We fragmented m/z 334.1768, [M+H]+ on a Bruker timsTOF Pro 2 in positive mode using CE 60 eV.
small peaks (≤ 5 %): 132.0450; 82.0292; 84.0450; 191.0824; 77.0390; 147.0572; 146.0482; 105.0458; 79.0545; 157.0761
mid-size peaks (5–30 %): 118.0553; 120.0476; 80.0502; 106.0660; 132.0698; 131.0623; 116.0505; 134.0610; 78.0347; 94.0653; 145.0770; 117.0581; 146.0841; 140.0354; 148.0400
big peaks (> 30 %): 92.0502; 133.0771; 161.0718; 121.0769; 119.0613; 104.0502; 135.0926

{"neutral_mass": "333.1689", "precursor_ion": "C17H24N3O4+", "fragments": "161.0718 C9H9N2O+, 133.0771 C8H9N2+, 121.0769 C7H9N2+, 119.0613 C7H7N2+, 92.0502 C6H6N+", "formula": "C17H23N3O4", "rdbe": "8", "groups": "amide; lactam; pyridine; morpholine", "smiles": "O1CC(=O)N(C)C(c2cccnc2)C1C(=O)N1CCCOC(C)C1"}
